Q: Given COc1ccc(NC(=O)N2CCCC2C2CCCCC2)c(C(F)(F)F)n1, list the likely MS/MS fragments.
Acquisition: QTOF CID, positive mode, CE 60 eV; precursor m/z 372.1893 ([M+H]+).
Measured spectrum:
- strong [30-100%]: 199.032 [C8H5F2N2O2+]	173.052 [C7H7F2N2O+]	95.086 [C7H11+]	81.070 [C6H9+]	176.046 [C8H6N3O2+]	145.057 [C6H7F2N2+]	193.029
- medium [5-30%]: 79.055	148.051 [C7H6N3O+]	171.037 [C7H5F2N2O+]	165.034	67.055 [C5H7+]	137.039	144.049 [C6H6F2N2+]	105.045 [C6H5N2+]	93.070 [C7H9+]	125.051	219.038 [C8H6F3N2O2+]	100.076 [C5H10NO+]	208.052 [C9H7FN3O2+]
